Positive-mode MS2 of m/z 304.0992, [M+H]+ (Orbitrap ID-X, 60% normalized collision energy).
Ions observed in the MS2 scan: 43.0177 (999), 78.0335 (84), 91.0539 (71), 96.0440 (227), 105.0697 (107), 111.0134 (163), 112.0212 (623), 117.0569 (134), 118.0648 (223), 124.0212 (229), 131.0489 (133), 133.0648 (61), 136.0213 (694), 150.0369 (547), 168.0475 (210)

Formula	C16H17NO3S
Smiles	CC(=O)c1ccc(OCC(O)CSc2ccccn2)cc1
